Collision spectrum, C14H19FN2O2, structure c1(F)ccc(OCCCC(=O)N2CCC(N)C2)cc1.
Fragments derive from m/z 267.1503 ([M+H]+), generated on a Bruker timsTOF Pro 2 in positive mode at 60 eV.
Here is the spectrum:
70.0659 : 19 = C4H8N+
75.0236 : 11
77.0394 : 7
81.0454 : 29
82.0531 : 5 = C4H6N2+
85.0403 : 15 = C3H5N2O+
86.0604 : 5 = C4H8NO+
87.0926 : 10 = C4H11N2+
95.0297 : 39 = C6H4F+
96.0451 : 5
97.0457 : 10 = C6H6F+
98.0606 : 11 = C5H8NO+
109.0455 : 6 = C7H6F+
109.0768 : 100
110.0356 : 6 = C6H6O2+
125.0410 : 12 = C7H6FO+
127.0872 : 15 = C6H11N2O+
138.0917 : 4 = C8H12NO+
155.1192 : 5 = C8H15N2O+
Collision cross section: 162.4
